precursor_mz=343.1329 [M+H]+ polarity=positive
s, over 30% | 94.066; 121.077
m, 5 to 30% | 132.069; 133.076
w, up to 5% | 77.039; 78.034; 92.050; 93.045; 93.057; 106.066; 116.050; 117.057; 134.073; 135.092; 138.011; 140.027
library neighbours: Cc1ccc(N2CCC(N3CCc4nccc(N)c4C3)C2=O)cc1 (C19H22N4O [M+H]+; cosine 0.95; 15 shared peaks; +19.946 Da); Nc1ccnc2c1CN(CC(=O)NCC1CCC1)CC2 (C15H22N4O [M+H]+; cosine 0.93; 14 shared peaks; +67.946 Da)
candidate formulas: C8H19F5N6OS (-1.5 ppm), C18H19ClN4O (+2.6 ppm), C19H14N6O (+7.9 ppm), C13H21F3N2O3S (+9.1 ppm); 74 CHNOPSFCl formulas within 10 ppm
formula: C18H19ClN4O
smiles: Nc1ccnc2c1CN(C1CCN(c3ccc(Cl)cc3)C1=O)CC2
instrument: Bruker timsTOF Pro 2
collision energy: 60 eV
ccs: 185.1
